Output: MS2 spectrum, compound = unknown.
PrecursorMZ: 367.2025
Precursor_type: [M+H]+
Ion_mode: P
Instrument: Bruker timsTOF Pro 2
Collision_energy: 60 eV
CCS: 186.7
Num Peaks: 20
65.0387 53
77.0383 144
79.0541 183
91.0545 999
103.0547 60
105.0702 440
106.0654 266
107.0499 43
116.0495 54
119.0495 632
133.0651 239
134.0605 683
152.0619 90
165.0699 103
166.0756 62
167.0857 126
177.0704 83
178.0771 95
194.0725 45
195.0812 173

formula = C22H26N2O3
smiles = CCC(C)NC(=O)c1cccc(CNC(=O)C2COc3ccccc3C2)c1
